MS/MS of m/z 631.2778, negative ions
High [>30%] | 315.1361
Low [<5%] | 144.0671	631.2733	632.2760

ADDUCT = [2M-H]-
NEUTRAL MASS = 316.1423
FORMULA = C17H20N2O4
PRECURSOR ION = C34H39N4O8-
FRAGMENTS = 315.1361 C17H19N2O4-
SMILES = O=C(O)CC1COCCN1C(=O)CCc1ccc2[nH]ccc2c1
INSTRUMENT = Bruker timsTOF Pro 2
COLLISION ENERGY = 20 eV
CCS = 243.5
